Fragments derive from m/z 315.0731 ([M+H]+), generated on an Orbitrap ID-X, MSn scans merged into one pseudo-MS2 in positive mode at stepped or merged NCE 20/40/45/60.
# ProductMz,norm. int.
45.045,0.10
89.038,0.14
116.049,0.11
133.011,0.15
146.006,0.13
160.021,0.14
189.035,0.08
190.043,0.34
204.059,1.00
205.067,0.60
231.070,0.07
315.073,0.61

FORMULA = C15H14N4S2
SMILES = C(=NNc1ncnc2sc3c(c12)CCCC3)c1cccs1
